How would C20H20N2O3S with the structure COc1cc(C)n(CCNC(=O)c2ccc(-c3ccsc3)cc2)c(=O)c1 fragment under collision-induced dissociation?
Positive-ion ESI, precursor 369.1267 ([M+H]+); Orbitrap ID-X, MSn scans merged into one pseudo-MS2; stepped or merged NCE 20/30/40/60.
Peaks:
strong (>30%): 230.064 [C13H12NOS+] 187.021 [C11H7OS+] 115.054
medium (5-30%): 159.026 [C10H7S+] 369.127 [C20H21N2O3S+] 166.086 [C9H12NO2+]
weak (<5%): 140.071 [C7H10NO2+] 177.037 89.038 [C7H5+] 158.018 [C10H6S+] 65.038
